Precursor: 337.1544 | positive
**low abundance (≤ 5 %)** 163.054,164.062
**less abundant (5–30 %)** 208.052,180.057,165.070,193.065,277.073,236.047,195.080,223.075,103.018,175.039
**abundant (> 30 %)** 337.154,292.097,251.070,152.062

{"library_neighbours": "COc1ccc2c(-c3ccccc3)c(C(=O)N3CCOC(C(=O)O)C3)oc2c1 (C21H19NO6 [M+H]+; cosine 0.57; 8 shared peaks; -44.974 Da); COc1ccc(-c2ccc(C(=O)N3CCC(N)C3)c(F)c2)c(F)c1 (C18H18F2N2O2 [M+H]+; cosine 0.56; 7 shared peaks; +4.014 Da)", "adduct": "[M+H]+", "neutral_mass": "336.1474", "formula": "C20H20N2O3", "precursor_ion": "C20H21N2O3+", "class": "Organic oxygen compounds > Organooxygen compounds > Carbonyl compounds", "smiles": "COc1ccc2occ(C(=O)c3ccc(N=C(C)N(C)C)cc3)c2c1", "instrument": "Orbitrap ID-X, MSn scans merged into one pseudo-MS2", "collision_energy": "merged NCE 20/40/45/60"}
